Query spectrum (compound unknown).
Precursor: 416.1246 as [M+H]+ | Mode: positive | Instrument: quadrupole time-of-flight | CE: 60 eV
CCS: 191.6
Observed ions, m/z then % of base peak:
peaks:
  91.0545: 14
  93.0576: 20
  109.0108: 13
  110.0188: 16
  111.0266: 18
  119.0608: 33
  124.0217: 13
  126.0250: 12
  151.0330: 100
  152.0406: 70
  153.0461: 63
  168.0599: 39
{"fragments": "152.0406 C7H8N2S+, 151.0330 C7H7N2S+, 124.0217 C6H6NS+, 109.0108 C6H5S+, 91.0545 C7H7+", "diagnostic_ions": "91.0545 = benzyl/tropylium", "formula": "C21H19F2N3O2S", "rdbe": "13", "smiles": "Nc1nc2c(s1)CC(NC(=O)C(Oc1ccc(F)c(F)c1)c1ccccc1)CC2"}
